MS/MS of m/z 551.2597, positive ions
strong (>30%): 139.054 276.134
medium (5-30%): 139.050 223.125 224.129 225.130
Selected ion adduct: [2M+H]+. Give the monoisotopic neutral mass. 275.1270. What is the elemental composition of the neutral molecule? C14H17N3O3. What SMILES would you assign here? Cc1noc(C)c1C(C)(C)NC(=O)c1cncc(O)c1. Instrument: Bruker timsTOF Pro 2. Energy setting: 40 eV. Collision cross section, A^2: 224.0.
